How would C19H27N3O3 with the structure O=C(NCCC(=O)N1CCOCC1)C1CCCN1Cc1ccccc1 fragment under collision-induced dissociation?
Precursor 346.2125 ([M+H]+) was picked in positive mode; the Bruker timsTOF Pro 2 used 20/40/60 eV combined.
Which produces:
strong (>30%): 91.055 [C7H7+] 160.113 [C11H14N+] 346.214 [C19H28N3O3+]
medium (5-30%): 259.145 [C15H19N2O2+]
Collision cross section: 185.9
